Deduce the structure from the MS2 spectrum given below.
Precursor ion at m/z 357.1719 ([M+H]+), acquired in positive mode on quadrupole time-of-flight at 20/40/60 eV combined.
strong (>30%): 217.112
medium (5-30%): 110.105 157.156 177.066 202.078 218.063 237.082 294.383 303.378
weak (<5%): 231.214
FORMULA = C19H21FN4O2
SMILES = C1CCC(c2nnc(C3CCCO3)o2)N(Cc2cc(F)ccc2C#N)C1
